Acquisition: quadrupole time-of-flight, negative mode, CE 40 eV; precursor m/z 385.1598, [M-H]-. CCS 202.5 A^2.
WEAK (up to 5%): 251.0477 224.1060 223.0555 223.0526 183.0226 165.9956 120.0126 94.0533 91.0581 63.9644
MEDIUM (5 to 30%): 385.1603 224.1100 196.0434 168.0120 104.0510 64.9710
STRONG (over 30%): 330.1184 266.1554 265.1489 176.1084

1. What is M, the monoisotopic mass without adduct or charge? 386.1664
2. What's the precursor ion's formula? C21H25N2O3S-
3. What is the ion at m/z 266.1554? C18H20NO-
4. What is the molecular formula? C21H26N2O3S
5. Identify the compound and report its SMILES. CC(C)Cc1ccccc1C(=O)NCc1ccc(S(=O)(=O)NC2CC2)cc1
